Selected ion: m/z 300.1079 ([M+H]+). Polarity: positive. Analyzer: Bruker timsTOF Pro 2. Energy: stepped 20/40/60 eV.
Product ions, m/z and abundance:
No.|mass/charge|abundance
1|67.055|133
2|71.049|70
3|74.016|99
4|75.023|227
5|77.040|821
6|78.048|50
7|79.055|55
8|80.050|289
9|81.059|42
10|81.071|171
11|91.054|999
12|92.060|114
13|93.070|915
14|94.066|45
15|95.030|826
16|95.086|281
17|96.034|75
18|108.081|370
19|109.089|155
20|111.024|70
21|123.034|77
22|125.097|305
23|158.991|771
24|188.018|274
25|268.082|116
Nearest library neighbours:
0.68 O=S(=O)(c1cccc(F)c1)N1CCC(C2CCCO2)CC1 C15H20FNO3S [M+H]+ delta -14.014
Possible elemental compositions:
C10H18FNO8 (-3.4 ppm), C14H18FNO3S (+5.0 ppm), C11H22FNO3S2 (-6.3 ppm), C8H19Cl2N7O (-7.3 ppm), C12H18N3O4P (-9.6 ppm); 33 CHNOPSFCl formulas within 10 ppm
State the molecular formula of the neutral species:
C14H18FNO3S
Which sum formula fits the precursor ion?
C14H19FNO3S+
Which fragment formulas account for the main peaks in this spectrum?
188.018 C7H7FNO2S+, 158.991 C6H4FO2S+, 125.097 C8H13O+, 95.086 C7H11+, 95.030 C6H4F+, 93.070 C7H9+, 91.054 C7H7+, 80.050 C5H6N+
Annotated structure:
COC1CC(NS(=O)(=O)c2ccccc2F)C12CCC2
State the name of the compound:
2-fluoro-N-{3-methoxyspiro[3.3]heptan-1-yl}benzene-1-sulfonamide
